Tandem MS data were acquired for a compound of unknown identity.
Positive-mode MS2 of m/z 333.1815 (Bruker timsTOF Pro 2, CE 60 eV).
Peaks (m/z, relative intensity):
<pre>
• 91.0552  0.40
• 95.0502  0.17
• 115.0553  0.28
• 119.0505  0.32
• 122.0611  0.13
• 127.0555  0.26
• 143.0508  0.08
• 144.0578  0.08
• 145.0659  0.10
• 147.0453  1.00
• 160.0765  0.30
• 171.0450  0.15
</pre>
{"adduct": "[M+H]+", "formula": "C18H24N2O4", "smiles": "CCCOc1ccc(C2NC(=O)NC(C)=C2C(=O)OC(C)C)cc1"}
